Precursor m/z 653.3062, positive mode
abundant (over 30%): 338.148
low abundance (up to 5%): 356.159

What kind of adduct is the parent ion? [2M+Na]+
Neutral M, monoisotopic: 315.1583
Identify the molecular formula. C17H21N3O3
What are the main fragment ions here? 338.148 C17H21N3NaO3+
Which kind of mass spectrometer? Bruker timsTOF Pro 2
CE: 20 eV
Collision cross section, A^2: 266.1
